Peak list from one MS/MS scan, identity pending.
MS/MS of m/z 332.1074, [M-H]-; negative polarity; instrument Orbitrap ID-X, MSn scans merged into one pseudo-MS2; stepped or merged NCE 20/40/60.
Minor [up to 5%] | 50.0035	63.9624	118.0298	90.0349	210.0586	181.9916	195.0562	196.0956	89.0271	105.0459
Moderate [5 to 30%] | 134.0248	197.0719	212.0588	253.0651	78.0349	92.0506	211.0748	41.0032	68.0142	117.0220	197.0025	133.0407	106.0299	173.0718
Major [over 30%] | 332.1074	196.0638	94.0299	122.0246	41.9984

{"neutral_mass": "333.1147", "fragments": "253.0651 C11H13N2O3S-; 197.0719 C12H9N2O-; 196.0638 C12H8N2O-; 78.0349 C5H4N-; 41.9984 CNO-", "formula": "C16H19N3O3S", "rdbe": "9", "groups": "amide, sulfonamide, benzene ring, pyridine", "smiles": "CC(C)(C)NS(=O)(=O)c1ccc(NC(=O)c2ccncc2)cc1"}
